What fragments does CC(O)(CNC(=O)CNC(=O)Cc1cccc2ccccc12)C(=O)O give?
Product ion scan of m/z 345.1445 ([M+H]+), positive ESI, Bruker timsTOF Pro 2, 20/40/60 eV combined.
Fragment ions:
{"peak_list": [[141.0705, 100.0], [120.0659, 69.3], [74.0601, 22.3], [170.0967, 20.9], [226.0868, 19.2], [327.1337, 15.0], [177.0875, 14.9], [159.0771, 12.8], [115.0545, 12.5], [198.0920, 12.3], [153.0706, 9.3], [131.0817, 5.5], [84.0446, 2.9], [130.0506, 2.6], [169.0660, 2.4]]}
CCS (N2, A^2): 183.3
